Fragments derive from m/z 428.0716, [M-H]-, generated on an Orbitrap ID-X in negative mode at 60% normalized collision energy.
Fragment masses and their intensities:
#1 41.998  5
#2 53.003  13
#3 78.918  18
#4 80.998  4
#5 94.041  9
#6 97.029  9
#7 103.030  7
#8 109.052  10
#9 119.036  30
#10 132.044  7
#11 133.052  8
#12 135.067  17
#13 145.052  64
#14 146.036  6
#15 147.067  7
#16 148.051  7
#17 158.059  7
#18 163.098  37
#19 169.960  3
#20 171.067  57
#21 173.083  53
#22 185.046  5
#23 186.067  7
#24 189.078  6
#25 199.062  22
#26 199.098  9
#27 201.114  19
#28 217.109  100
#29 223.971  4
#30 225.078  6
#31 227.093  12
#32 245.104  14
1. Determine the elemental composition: C19H20BrN5O2
2. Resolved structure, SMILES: O=C(Nc1cncnc1N1CCCC1)C1CC(=O)N(c2cccc(Br)c2)C1
